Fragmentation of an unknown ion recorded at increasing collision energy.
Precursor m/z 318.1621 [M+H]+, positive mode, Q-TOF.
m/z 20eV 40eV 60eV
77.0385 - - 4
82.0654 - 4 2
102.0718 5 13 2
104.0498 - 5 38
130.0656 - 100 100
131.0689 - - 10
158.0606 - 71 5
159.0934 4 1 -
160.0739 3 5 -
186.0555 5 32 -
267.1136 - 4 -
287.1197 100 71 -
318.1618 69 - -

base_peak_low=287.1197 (C16H16FN2O2+); base_peak_high=130.0656 (C9H8N+)
FRAGMENTS	287.1197 C16H16FN2O2+; 186.0555 C11H8NO2+; 130.0656 C9H8N+; 102.0718 C5H9FN+
FORMULA	C17H20FN3O2
SMILES	CNCC1CC(F)CN1C(=O)c1oc(-c2ccccc2)nc1C
